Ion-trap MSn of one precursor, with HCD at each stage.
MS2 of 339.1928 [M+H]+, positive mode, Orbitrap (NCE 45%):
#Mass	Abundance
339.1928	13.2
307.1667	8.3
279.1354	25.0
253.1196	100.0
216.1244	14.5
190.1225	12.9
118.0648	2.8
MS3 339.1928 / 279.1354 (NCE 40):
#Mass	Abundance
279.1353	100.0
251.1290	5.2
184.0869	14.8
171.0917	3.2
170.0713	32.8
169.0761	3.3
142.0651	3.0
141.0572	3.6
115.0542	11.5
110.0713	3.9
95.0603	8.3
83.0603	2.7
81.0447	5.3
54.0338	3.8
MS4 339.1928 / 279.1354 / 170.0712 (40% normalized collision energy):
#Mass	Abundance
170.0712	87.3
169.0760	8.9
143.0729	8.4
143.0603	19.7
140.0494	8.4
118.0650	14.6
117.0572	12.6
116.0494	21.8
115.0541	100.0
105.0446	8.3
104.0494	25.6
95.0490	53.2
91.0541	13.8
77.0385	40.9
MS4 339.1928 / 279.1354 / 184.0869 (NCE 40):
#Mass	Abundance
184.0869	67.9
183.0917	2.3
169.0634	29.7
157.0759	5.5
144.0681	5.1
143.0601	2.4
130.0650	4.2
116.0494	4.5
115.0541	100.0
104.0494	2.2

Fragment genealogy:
C18H23N6O+, minus C3H8O gives C15H15N6+
formula	C18H22N6O
smiles	COC1CCN(c2nnc(-c3cc(-c4ccccc4)n[nH]3)n2C)CC1
